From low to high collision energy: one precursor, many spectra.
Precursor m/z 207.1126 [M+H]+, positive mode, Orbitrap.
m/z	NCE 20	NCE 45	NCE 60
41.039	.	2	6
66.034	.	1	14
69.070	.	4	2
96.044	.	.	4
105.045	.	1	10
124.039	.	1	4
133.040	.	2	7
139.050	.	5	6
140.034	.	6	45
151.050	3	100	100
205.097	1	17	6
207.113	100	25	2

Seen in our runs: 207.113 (C11H15N2O2+) tops the low-energy scan, 151.050 (C7H7N2O2+) tops the high-energy scan.
MS2 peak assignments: 151.050 C7H7N2O2+; 66.034 C4H4N+. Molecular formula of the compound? C11H14N2O2. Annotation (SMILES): CC1CCN(c2cc(C(=O)O)ccn2)C1. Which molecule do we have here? 2-(3-methylpyrrolidin-1-yl)pyridine-4-carboxylic acid.
